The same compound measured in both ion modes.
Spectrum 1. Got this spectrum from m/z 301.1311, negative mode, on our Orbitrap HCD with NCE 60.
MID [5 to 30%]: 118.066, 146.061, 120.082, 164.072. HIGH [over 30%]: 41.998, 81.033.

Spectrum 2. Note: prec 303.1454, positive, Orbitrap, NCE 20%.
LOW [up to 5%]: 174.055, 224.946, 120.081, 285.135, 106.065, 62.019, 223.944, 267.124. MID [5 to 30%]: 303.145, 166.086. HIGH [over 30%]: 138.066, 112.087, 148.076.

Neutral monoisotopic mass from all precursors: 302.1384 from 301.1311 as [M-H]-, 302.1381 from 303.1454 as [M+H]+.
Q: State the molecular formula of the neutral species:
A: C15H18N4O3
Q: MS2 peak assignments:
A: from the [M+H]+ precursor, 174.055 C10H8NO2+, 166.086 C9H12NO2+, 148.076 C9H10NO+, 138.066 C6H8N3O+, 112.087 C5H10N3+
Q: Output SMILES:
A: CCn1ccc(NC(=O)Nc2cccc(CCC(=O)O)c2)n1
